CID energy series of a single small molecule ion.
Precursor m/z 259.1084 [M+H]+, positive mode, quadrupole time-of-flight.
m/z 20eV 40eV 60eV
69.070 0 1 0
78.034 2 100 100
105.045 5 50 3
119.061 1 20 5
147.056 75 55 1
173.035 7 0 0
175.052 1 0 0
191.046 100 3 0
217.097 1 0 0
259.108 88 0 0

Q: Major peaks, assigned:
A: 191.046 C9H7N2O3+; 147.056 C8H7N2O+; 119.061 C7H7N2+
Q: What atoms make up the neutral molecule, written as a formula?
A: C14H14N2O3
Q: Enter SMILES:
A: c1(=O)c(C(=O)OCCC(=C)C)cnc2ccccn12
